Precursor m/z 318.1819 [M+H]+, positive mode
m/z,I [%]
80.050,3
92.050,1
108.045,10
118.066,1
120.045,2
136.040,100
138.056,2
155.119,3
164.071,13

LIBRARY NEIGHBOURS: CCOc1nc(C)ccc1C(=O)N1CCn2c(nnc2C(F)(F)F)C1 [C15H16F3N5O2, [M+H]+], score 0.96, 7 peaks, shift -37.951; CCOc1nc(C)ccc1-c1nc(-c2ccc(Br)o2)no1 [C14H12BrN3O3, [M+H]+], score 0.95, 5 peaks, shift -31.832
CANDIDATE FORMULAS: C12H26F3N3OS (-0.8 ppm), C9H25ClFN7O2 (+1.2 ppm), C17H23N3O3 (+2.2 ppm), C16H28ClNO3 (-3.6 ppm), C14H27N3O3S (-8.5 ppm); 22 CHNOPSFCl formulas within 10 ppm
FORMULA: C17H23N3O3
FRAGMENTS: 164.071 C9H10NO2+; 136.040 C7H6NO2+; 108.045 C6H6NO+
SMILES: CCOc1nc(C)ccc1C(=O)N1CCCC2C(=O)N(C)CC21
NAME: (4aR,7aS)-1-(2-ethoxy-6-methylpyridine-3-carbonyl)-6-methyl-octahydro-1H-pyrrolo[3,4-b]pyridin-5-one
INSTRUMENT: Bruker timsTOF Pro 2
COLLISION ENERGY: 40 eV
CCS: 178.2
